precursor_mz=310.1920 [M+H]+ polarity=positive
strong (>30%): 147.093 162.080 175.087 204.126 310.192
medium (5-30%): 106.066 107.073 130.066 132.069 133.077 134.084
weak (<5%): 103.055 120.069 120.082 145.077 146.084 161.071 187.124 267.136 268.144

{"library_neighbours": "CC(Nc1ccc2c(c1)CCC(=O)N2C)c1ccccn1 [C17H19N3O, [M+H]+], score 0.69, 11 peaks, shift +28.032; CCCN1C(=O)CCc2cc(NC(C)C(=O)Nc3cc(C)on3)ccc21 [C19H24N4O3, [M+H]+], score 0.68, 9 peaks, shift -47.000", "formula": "C19H23N3O", "fragments": "204.126 C12H16N2O+, 175.087 C10H11N2O+, 162.080 C9H10N2O+, 147.093 C9H11N2+, 133.077 C8H9N2+", "smiles": "CCCN1C(=O)CCc2cc(NCc3ccc(C)cn3)ccc21", "name": "6-{[(5-methylpyridin-2-yl)methyl]amino}-1-propyl-1,2,3,4-tetrahydroquinolin-2-one", "instrument": "Bruker timsTOF Pro 2", "collision_energy": "stepped 20/40/60 eV", "ccs": "184.8"}
